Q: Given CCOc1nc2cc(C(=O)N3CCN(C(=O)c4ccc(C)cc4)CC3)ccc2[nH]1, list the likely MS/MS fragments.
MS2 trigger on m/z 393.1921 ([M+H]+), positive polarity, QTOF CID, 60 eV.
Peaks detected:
Peak m/z & Abundance & label \\
133.0407 & 1.00 & C7H5N2O+ \\
161.0357 & 0.91 & C8H5N2O2+ \\
91.0552 & 0.33 & C7H7+ \\
105.0457 & 0.32 & C6H5N2+ \\
119.0503 & 0.22 & C8H7O+ \\
189.0666 & 0.02 & C10H9N2O2+ \\
Ion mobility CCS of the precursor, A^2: 206.2
